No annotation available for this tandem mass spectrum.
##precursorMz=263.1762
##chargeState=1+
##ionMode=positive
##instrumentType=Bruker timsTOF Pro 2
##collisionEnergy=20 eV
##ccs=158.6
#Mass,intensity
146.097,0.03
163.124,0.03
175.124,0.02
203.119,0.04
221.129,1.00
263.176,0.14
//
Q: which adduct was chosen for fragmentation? [M+H]+
Chemical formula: C15H22N2O2
Substructure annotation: amide, pyridine, piperidine
Connectivity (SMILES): CC(C)OCC(=O)N1CCC(c2ccccn2)CC1
Chemical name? 2-(propan-2-yloxy)-1-[4-(pyridin-2-yl)piperidin-1-yl]ethan-1-one
